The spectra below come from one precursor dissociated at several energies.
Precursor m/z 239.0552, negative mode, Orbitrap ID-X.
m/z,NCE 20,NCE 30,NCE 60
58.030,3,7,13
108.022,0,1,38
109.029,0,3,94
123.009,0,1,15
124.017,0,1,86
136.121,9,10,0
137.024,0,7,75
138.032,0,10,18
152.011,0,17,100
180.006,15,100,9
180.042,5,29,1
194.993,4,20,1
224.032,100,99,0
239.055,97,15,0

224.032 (C10H8O6-) dominates at low energy and 152.011 (C7H4O4-) at high energy.
Adduct: [M-H]-
Formula: C11H12O6
Smiles: COc1c(O)cc2c(c1O)C(C(C)O)OC2=O
